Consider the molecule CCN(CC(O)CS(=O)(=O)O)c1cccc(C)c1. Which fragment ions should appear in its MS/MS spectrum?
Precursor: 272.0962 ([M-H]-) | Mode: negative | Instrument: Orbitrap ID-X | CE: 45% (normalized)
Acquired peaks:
strong: [79.957 [O3S-],94.980 [CH3O3S-]]
medium: [272.095 [C12H18NO4S-]]
weak: [119.988 [C3H4O3S-],64.970 [HO2S-]]
